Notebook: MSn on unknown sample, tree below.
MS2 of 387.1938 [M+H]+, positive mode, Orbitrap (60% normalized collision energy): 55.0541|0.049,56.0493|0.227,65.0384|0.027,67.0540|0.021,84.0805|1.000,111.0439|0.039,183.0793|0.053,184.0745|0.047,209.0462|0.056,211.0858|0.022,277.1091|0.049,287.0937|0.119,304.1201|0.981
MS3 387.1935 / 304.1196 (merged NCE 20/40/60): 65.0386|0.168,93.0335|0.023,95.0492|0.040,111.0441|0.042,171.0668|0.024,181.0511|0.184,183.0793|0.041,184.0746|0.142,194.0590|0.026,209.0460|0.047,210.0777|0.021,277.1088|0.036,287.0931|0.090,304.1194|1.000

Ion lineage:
C22H23N6O+, minus C5H9N gives C17H14N5O+
formula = C22H22N6O
smiles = Nc1ncnc2c1c(-c1ccc(Oc3ccccc3)cc1)nn2C1CCCNC1
name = Btk inhibitor 1
